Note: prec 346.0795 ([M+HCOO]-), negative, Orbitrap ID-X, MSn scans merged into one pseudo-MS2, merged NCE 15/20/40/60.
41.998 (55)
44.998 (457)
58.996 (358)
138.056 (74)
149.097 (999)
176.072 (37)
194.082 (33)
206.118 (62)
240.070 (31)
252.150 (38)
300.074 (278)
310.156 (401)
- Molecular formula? C13H19NO3S2
- For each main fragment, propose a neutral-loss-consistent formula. 300.074 C13H18NO3S2-; 176.072 C10H10NO2-; 138.056 C7H8NO2-; 58.996 C2H3S-; 41.998 CNO-
- Which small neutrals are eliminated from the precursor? CH2O2 (formic acid from the adduct) to 300.074
- Compound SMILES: Cc1cc(C(=O)NCC2(O)CSCCSC2)c(C)o1
